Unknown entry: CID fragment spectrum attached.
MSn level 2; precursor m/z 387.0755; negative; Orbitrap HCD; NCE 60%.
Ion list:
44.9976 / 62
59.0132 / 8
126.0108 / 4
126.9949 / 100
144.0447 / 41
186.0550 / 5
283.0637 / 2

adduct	[M+HCOO]-
formula	C18H15ClN2O3
smiles	O=C(COc1ccc(Cl)cc1)NCc1cncc(-c2ccco2)c1
